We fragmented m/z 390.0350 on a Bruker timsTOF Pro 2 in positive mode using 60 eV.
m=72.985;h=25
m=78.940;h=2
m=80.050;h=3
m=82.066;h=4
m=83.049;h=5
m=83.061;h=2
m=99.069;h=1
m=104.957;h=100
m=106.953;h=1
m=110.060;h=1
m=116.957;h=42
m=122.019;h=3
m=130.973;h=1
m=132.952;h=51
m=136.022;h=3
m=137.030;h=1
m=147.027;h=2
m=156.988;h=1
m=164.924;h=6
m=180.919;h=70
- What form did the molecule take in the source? [M+H]+
- MolecularFormula: C14H16ClN3O4S2
- SMILES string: O=S(=O)(NCC1CCC(c2nc(C3CC3)no2)O1)c1ccc(Cl)s1
